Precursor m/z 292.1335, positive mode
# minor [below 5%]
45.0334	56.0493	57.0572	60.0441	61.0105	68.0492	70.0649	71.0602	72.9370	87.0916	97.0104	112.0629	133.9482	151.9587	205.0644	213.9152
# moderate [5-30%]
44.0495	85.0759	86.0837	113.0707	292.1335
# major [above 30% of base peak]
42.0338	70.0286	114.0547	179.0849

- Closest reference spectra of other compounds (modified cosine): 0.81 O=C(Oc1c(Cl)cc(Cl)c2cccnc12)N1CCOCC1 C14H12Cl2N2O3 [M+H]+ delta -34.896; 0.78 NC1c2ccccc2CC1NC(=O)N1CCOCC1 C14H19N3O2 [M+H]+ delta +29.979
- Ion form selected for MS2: [M+H]+
- Neutral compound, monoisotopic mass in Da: 291.1253
- Possible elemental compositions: C16H18FNO3 (-2.9 ppm), C11H21N3O4S (+3.3 ppm), C7H20F2N5O3P (-3.3 ppm); 13 CHNOPSFCl formulas within 5 ppm
- What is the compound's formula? C11H21N3O4S
- In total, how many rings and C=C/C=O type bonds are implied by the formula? 3
- Top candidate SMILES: S(=O)(=O)(CC)N1CCN(C(=O)N2CCOCC2)CC1
- Instrument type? Orbitrap ID-X, MSn scans merged into one pseudo-MS2
- Which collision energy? NCE 20/30/40/60 merged
